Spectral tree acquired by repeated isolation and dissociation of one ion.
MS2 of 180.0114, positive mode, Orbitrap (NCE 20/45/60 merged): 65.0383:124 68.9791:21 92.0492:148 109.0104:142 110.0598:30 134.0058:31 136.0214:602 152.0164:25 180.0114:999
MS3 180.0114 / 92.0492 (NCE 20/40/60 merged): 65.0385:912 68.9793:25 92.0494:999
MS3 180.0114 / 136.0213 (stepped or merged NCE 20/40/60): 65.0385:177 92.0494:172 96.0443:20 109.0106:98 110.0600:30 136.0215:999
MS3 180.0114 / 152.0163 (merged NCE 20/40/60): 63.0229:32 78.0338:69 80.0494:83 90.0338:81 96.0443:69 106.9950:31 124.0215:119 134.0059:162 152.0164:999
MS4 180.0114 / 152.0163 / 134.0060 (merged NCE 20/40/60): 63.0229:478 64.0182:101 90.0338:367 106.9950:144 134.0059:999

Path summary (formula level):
C8H6NO2S+, minus CO2 gives C7H6NS+
C8H6NO2S+, minus CO gives C7H6NOS+, minus H2O gives C7H4NS+
Which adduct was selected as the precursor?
[M+H]+
What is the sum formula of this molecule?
C8H5NO2S
Proposed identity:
thieno[2,3-b]pyridine-2-carboxylic acid
Canonical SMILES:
s1c(C(=O)O)cc2cccnc12
